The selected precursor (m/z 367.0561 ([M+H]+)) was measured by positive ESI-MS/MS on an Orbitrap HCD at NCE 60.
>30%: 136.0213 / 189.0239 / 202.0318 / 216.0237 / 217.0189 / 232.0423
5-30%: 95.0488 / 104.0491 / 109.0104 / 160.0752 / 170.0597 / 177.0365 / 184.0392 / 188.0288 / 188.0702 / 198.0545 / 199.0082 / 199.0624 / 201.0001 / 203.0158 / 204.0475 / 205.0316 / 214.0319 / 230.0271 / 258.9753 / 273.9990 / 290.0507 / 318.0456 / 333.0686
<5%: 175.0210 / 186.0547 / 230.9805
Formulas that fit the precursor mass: C19H14N2O2S2 (-2.3 ppm), C11H16ClFN6OS2 (-3.1 ppm), C19H6N6O3 (-3.6 ppm); 88 CHNOPSFCl formulas within 5 ppm. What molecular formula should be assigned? C19H14N2O2S2. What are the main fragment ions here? 273.9990 C13H8NO2S2+, 258.9753 C12H5NO2S2+, 95.0488 C6H7O+. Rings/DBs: 14. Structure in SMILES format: c1cc(OC)ccc1-c1csc2[nH]c(=S)n(-c3ccccc3)c(=O)c12.
